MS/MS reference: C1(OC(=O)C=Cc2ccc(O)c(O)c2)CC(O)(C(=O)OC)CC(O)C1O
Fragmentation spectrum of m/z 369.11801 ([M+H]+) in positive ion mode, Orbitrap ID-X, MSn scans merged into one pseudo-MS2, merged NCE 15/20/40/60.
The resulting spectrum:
mass	63.02283	77.03846	79.05409	89.03845	95.04904	107.04902	117.03336	135.04397	145.02830	163.03886
RA	21	7	7	100	4	6	33	34	28	68
